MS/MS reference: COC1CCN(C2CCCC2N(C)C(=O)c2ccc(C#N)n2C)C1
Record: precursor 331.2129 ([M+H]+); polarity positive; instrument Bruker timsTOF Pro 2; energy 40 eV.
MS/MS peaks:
strong (>30%): 133.0404 137.0716
medium (5-30%): 67.0540 86.0976 107.0607 164.0822 230.1297
weak (<5%): 84.0803 97.0650 97.0893 168.1365 220.1480 231.1385 232.1463
